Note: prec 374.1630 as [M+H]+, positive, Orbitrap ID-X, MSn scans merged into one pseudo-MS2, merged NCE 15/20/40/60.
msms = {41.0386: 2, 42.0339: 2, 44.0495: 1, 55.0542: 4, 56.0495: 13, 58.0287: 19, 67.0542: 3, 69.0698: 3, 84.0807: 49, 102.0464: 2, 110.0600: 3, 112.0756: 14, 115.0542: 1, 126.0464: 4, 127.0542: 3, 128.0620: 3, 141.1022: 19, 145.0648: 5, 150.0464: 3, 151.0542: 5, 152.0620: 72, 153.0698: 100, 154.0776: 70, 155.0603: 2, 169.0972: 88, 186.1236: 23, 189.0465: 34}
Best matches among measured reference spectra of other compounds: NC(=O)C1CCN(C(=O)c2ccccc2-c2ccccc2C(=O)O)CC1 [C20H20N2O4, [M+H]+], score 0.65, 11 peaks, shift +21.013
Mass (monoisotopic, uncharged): 373.1557
Q: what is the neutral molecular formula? C20H24ClN3O2
DBE: 10
Compound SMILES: CNC(=O)C1CCCN(C(=O)NC(C)c2ccc(Cl)c3ccccc23)C1
Q: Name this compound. N1-[1-(4-chloronaphthalen-1-yl)ethyl]-N3-methylpiperidine-1,3-dicarboxamide
